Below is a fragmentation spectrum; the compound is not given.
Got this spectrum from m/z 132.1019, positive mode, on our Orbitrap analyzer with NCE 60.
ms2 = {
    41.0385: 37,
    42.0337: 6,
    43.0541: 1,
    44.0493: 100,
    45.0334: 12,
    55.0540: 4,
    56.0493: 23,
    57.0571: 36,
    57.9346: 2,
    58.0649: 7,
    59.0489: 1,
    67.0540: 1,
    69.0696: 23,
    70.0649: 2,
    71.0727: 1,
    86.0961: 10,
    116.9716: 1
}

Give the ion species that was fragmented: [M+H]+. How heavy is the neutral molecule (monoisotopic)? 131.0946. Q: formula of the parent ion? C6H14NO2+. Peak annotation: 86.0961 C5H12N+; 69.0696 C5H9+; 58.0649 C3H8N+; 57.0571 C3H7N+; 56.0493 C3H6N+; 44.0493 C2H6N+; 42.0337 C2H4N+; 41.0385 C3H5+. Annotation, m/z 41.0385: C3H5+. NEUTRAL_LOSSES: CH2O2 (formic acid (or H2O + CO)) to 86.0961. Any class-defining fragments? 86.0961 = leucine/isoleucine immonium. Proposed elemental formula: C6H13NO2. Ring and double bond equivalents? 1. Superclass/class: Amino acids, peptides, and analogues. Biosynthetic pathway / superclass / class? Amino acids and Peptides / Small peptides. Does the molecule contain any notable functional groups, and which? carboxylic acid; primary amine. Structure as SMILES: CCC(C)C(N)C(=O)O. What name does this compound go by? l-isoleucine. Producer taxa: Caenorhabditis elegans, Homo sapiens, Escherichia coli and others.
